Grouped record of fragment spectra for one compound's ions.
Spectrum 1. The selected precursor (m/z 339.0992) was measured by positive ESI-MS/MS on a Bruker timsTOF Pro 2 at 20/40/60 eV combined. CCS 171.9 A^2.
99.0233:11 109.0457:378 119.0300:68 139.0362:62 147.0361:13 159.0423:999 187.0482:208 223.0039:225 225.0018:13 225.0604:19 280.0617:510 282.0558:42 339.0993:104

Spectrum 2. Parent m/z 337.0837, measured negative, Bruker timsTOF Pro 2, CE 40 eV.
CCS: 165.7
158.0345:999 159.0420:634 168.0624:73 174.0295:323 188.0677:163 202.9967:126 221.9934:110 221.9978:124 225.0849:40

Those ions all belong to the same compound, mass 338.0919 from 339.0992 as [M+H]+; 338.0910 from 337.0837 as [M-H]-.
Q: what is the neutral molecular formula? C13H17F3N2O3S
Main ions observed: from the [M-H]- precursor, 159.0420 C8H6F3-; 158.0345 C8H5F3-
Enter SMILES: CCN(CC(=O)NC)S(=O)(=O)c1ccc(C)c(C(F)(F)F)c1
